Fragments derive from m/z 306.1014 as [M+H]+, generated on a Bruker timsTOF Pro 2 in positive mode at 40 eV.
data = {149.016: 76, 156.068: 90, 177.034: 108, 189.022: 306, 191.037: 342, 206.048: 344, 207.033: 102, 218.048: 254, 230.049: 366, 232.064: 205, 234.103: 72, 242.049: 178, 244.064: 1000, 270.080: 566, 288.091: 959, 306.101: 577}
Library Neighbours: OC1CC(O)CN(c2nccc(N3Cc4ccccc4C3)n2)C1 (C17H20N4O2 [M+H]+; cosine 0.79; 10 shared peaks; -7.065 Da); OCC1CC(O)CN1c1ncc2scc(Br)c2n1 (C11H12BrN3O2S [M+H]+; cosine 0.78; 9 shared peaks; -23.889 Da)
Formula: C15H16ClN3O2
Groups: alcohol; benzene ring; piperidine; aryl chloride
Smiles: OC1CC(O)CN(c2ccc(-c3ccccc3Cl)nn2)C1
